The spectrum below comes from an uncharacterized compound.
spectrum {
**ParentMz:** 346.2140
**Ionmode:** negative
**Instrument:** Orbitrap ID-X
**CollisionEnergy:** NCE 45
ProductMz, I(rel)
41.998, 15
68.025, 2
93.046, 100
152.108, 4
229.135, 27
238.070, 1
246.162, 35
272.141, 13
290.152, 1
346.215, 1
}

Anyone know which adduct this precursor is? [M-H]-. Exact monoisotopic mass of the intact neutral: 347.2209. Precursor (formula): C19H28N3O3-. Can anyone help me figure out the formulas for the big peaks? 246.162 C14H20N3O-, 229.135 C14H17N2O-, 93.046 C5H5N2-. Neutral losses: C5H8O2 (a Boc group, as isobutene + CO2) to 246.162. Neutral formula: C19H29N3O3. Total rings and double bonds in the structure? 7. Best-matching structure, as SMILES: CC(NC(=O)OC(C)(C)C)C1CCC(C(=O)Nc2ccncc2)CC1.
